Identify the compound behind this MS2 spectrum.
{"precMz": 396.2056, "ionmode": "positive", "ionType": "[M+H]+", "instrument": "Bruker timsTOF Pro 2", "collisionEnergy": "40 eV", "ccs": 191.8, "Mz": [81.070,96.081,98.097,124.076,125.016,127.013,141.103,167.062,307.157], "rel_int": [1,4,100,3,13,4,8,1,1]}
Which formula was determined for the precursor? C20H31ClN3O3+. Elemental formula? C20H30ClN3O3. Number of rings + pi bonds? 7. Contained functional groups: carboxylic acid, tertiary amine, urea, benzene ring, aryl chloride. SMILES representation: CC(C)C(NC(=O)N1CCCC(N(C)CC(=O)O)CC1)c1ccccc1Cl.
